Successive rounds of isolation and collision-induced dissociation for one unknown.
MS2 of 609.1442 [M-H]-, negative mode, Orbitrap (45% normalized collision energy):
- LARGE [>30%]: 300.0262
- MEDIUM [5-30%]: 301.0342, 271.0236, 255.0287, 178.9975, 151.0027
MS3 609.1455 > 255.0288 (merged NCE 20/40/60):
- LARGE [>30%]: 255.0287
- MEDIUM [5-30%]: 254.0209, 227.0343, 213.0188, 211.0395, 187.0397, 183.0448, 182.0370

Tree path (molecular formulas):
C27H29O16- -(C13H22O11)-> C14H7O5-
What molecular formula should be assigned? C27H30O16
Proposed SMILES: CC1OC(OCC2OC(Oc3c(-c4ccc(O)c(O)c4)oc4cc(O)cc(O)c4c3=O)C(O)C(O)C2O)C(O)C(O)C1O
State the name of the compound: RUTIN
